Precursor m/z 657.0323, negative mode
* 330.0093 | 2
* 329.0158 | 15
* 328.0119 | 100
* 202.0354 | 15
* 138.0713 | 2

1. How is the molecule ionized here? [2M-H]-
2. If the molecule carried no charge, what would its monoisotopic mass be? 329.0192
3. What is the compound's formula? C13H12FNO4S2
4. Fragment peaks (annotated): 328.0119 C13H11FNO4S2-
5. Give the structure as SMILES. CCN(c1cccc(F)c1)S(=O)(=O)c1cc(C(=O)O)cs1
6. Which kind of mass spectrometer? Bruker timsTOF Pro 2
7. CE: 20 eV
8. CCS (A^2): 232.6
